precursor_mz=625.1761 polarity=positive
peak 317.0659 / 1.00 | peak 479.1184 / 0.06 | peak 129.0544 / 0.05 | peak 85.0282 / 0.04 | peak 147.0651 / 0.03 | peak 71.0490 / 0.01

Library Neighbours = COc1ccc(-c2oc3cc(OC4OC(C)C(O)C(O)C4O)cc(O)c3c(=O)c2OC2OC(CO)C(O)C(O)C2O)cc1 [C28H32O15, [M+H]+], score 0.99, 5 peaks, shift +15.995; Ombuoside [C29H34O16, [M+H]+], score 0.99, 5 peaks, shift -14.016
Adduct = [M+H]+
Candidate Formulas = C28H32O16 (-0.3 ppm), C22H33F5N4O7S2 (-3.6 ppm), C31H34Cl2N6S2 (+4.0 ppm), C23H34Cl2N6O10 (-4.0 ppm), C29H36Cl2FN4O2PS (+4.9 ppm); 520 CHNOPSFCl formulas within 5 ppm
Formula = C28H32O16
Fragments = 479.1184 C22H23O12+, 317.0659 C16H13O7+, 129.0544 C6H9O3+, 85.0282 C4H5O2+
Neutral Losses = C6H10O4 (an anhydro-deoxyhexose) to 479.1184
Rdbe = 13
Class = Flavonoid glycosides
Np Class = Shikimates and Phenylpropanoids; Flavonoids; Flavonols
Smiles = COc1cc(-c2oc3cc(O)cc(O)c3c(=O)c2OC2OC(COC3OC(C)C(O)C(O)C3O)C(O)C(O)C2O)ccc1O
Reported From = Calendula officinalis, Ginkgo biloba, Artemisia capillaris, among others
Instrument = Orbitrap ID-X
Collision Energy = NCE 15%
